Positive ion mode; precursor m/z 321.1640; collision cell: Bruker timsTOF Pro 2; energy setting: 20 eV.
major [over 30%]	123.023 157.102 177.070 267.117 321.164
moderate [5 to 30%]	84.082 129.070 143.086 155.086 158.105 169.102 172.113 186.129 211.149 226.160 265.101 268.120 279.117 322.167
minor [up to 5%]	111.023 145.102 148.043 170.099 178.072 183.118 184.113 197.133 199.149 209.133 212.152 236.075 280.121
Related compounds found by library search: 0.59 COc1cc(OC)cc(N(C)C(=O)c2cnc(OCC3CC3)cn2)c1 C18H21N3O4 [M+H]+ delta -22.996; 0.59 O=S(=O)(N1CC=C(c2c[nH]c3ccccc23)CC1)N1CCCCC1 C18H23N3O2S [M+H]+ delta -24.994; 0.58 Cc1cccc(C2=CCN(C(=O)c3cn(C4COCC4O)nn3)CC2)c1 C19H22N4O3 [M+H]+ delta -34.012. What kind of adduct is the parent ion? [M+H]+. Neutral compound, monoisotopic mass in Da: 320.1558. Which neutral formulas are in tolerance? C17H24N2O2S (+2.7 ppm), C18H25O3P (+8.1 ppm), C17H21FN2O3 (+9.7 ppm); 35 CHNOPSFCl formulas within 10 ppm. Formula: C17H24N2O2S. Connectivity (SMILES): CN(C1CCC1)S(=O)(=O)N1CCC2(CCc3ccccc32)C1.
